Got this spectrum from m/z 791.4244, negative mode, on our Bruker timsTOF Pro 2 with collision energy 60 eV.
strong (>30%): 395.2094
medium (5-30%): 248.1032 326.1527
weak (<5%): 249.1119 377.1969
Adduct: [2M-H]-
Formula: C22H28N4O3
Fragments: 395.2094 C22H27N4O3-, 326.1527 C18H20N3O3-, 248.1032 C12H14N3O3-
Smiles: Cc1cccc2c1CCN(C(=O)CCc1c(C)nc(N3CCOCC3)[nH]c1=O)C2
